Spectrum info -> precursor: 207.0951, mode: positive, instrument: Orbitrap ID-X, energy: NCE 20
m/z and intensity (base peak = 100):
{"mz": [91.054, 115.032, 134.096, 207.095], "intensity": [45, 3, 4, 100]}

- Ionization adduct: [M+H]+
- Which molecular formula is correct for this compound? C11H14N2S
- Molecular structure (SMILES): CSC1=NCCN1Cc1ccccc1
